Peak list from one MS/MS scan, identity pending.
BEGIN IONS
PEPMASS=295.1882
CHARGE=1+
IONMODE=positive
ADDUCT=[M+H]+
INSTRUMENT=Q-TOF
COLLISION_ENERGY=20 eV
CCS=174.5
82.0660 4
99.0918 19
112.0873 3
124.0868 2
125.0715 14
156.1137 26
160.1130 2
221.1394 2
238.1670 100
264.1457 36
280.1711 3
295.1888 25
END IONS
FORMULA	C13H22N6O2
SMILES	CNC(=O)NC1CCN(CC(=O)Nc2cc(C)nn2C)C1
